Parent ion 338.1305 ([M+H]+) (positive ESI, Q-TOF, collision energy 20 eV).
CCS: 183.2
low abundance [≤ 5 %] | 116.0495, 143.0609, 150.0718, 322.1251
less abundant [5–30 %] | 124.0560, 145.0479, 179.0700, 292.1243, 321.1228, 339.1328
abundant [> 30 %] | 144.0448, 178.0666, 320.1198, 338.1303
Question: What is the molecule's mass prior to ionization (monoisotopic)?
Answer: 337.1227
Question: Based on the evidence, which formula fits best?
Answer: C19H16FN3O2
Question: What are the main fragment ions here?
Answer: 320.1198 C19H15FN3O+; 292.1243 C18H15FN3+; 178.0666 C10H9FNO+; 144.0448 C9H6NO+; 124.0560 C7H7FN+
Question: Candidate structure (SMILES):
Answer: N#CCc1cccc(C(=O)NC2CCN(c3ccccc3F)C2=O)c1
